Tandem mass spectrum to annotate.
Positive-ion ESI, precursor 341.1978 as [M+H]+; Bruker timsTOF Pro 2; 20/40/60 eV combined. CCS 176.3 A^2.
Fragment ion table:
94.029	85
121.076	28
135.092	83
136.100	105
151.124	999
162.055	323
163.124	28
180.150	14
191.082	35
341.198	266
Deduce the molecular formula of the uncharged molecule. C19H24N4O2. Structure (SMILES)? Cc1oc(-c2ccco2)nc1CN1CCc2c(nc(C(C)C)n2C)C1.
